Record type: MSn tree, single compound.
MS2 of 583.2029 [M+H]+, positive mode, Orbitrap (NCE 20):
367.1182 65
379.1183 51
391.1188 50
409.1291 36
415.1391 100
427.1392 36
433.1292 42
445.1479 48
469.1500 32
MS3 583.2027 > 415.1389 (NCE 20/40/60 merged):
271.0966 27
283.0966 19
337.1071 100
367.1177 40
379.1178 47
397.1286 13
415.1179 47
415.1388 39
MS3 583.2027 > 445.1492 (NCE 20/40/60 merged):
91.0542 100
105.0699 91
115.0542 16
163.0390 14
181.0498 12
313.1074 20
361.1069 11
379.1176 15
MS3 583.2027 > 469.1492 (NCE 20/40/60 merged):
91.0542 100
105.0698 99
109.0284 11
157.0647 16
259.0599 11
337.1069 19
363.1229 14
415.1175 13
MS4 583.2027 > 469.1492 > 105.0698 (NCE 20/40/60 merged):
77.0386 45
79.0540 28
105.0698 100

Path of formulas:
C27H35O14+ -(C5H12O6)-> C22H23O8+
C27H35O14+ -(C4H10O5)-> C23H25O9+
C27H35O14+ -(C2H10O5)-> C25H25O9+ -(C17H16O9)-> C8H9+
Formula	C27H34O14
Class	Chalcones and dihydrochalcones
Smiles	OC1C(c2c(O)c(C(=O)CCc3ccccc3)c(O)c(C3OC(CO)C(O)C(O)C3O)c2O)OC(CO)C(O)C1O
Name	1-[2,4,6-Trihydroxy-3,5-bis(beta-D-glucopyranosyl)phenyl]-3-phenyl-1-propanone
